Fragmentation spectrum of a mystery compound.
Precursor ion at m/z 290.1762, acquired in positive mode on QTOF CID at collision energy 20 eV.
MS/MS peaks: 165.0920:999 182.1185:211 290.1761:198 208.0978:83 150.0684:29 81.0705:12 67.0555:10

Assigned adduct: [M+H]+. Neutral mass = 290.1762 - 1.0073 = 289.1689 Da.
How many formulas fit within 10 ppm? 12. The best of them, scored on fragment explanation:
C17H23NO3 +3.9 ppm, 99%
C7H21F2N7O3 +5.3 ppm, 90%
C11H24N5O2P +7.5 ppm, 93%
C10H20FN7O2 +9.2 ppm, 93%
Scoring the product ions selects C17H23NO3 (mass error +3.9 ppm, RDBE 7).
Sub-formulas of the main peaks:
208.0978 C11H14NO3+, loss of C6H10
182.1185 C10H16NO2+, loss of C7H8O
165.0920 C10H13O2+, loss of C7H11NO
Observed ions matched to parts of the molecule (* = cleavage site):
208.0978 *C(=O)NCCc1ccc(OC)c(OC)c1
182.1185 *NCCc1ccc(OC)c(OC)c1
165.0920 *CCc1ccc(OC)c(OC)c1
The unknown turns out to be 2-(cyclopent-2-en-1-yl)-N-[2-(3,4-dimethoxyphenyl)ethyl]acetamide; its formula is C17H23NO3 and its SMILES is COc1ccc(CCNC(=O)CC2C=CCC2)cc1OC.
